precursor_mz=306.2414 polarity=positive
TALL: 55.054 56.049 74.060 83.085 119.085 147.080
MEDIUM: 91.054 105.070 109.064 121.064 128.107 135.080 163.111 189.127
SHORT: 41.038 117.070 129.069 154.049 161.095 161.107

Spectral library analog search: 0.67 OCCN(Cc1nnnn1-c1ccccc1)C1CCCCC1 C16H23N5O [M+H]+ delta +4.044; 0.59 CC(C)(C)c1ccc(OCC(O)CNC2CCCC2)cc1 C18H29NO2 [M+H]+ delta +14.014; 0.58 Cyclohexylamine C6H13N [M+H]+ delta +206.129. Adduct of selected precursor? [M+H]+. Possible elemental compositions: C12H28FN7O (+0.6 ppm), C15H27N7 (+4.4 ppm), C19H31NO2 (-4.4 ppm); 5 CHNOPSFCl formulas within 5 ppm. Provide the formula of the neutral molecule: C19H31NO2. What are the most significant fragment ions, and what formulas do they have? 147.080 C10H11O+, 119.085 C9H11+, 74.060 C3H8NO+, 56.049 C3H6N+, 55.054 C4H7+. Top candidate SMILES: Cc1ccc(C(C)C)c(OCC(O)CNC2CCCCC2)c1. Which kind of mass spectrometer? Orbitrap ID-X. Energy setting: NCE 60.
